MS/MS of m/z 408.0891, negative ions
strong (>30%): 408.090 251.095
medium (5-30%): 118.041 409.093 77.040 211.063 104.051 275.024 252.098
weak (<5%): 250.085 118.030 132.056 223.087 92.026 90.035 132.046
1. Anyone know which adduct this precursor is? [M-H]-
2. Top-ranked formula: C18H15N7O3S
3. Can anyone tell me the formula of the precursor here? C18H14N7O3S-
4. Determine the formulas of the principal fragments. 251.095 C14H11N4O-, 118.041 C6H4N3-, 77.040 C6H5-
5. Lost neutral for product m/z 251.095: C4H3N3O2S
6. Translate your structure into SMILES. O=C(Cn1nnc2ccccc21)Nc1ccc(S(=O)(=O)Nc2ncccn2)cc1
7. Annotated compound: 2-(1H-1,2,3-benzotriazol-1-yl)-N-{4-[(pyrimidin-2-yl)sulfamoyl]phenyl}acetamide
8. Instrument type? Bruker timsTOF Pro 2
9. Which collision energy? 20/40/60 eV combined
10. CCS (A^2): 196.9
